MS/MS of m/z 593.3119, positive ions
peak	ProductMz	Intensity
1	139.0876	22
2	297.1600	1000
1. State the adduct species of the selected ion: [2M+H]+
2. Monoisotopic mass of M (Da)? 296.1525
3. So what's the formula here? C18H20N2O2
4. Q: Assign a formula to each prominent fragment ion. 297.1600 C18H21N2O2+
5. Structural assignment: Cc1cc(=O)n(C)cc1NC(=O)C1CC1c1ccccc1C
6. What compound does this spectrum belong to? N-(1,4-dimethyl-6-oxo-1,6-dihydropyridin-3-yl)-2-(2-methylphenyl)cyclopropane-1-carboxamide
7. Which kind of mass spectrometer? Bruker timsTOF Pro 2
8. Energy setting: stepped 20/40/60 eV
9. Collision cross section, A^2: 285.8
